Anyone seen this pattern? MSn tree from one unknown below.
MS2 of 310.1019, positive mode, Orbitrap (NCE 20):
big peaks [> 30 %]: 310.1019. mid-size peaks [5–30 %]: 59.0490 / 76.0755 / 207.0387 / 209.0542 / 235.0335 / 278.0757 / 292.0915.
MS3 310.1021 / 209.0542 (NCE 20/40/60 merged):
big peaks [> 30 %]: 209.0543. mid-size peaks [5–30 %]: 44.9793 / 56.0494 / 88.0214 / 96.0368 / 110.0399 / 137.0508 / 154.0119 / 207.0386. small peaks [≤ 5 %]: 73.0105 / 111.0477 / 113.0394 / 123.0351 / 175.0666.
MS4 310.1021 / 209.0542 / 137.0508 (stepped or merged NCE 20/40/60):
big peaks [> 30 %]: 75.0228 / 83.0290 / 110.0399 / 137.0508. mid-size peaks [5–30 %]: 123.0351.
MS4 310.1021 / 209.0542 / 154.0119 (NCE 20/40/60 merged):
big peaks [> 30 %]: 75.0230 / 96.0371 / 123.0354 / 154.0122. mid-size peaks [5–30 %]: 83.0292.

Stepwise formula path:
C14H17FN3O2S+, minus C4H7NO2 gives C10H10FN2S+, minus C3H5N gives C7H5FNS+
ADDUCT: [M+H]+
FORMULA: C14H16FN3O2S
SMILES: N(c1ccc(F)cc1)c1nc(CC(=O)NCCOC)cs1
